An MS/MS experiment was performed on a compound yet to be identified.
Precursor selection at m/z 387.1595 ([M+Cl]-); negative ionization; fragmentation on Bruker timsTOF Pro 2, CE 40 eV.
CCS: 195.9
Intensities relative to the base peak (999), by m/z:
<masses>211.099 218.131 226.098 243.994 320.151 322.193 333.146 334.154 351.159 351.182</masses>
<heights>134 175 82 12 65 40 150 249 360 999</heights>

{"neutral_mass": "352.1899", "precursor_ion": "C20H24ClN4O2-", "fragments": "351.182 C20H23N4O2-; 334.154 C20H20N3O2-; 226.098 C13H12N3O-; 218.131 C12H16N3O-; 211.099 C12H11N4-", "neutral_losses": "ClH (hydrogen chloride) to 351.182", "formula": "C20H24N4O2", "rdbe": "11", "groups": "amide; primary amine; tertiary amine; benzene ring; pyrrolidine", "smiles": "C(=O)(Nc1cccc(CN2CCCC2C(N)=O)c1)C(N)c1ccccc1", "name": "1-{[3-(2-amino-2-phenylacetamido)phenyl]methyl}pyrrolidine-2-carboxamide"}
